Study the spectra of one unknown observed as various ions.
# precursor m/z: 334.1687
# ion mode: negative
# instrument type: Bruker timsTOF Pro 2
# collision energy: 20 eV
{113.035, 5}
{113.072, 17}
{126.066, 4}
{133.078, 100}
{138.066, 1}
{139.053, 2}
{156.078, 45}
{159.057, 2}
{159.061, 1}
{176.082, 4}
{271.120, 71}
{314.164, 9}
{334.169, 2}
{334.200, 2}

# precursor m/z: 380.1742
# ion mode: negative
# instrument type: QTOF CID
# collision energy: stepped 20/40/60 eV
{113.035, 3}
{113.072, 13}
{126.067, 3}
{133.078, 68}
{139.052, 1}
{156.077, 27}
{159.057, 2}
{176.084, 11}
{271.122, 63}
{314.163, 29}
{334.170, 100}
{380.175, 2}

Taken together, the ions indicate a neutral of 335.1760 from 334.1687 as [M-H]-, 335.1760 from 380.1742 as [M+HCOO]-.
- Molecular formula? C16H22FN5O2
- For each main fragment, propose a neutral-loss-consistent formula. from the [M+HCOO]- precursor, 334.170 C16H21FN5O2-, 314.163 C16H20N5O2-, 156.077 C6H10N3O2-, 133.078 C5H10FN2O-, 113.072 C5H9N2O-
- Structure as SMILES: CC(NC(=O)NCCc1nn(C)c2ccccc12)C(=O)NCCF
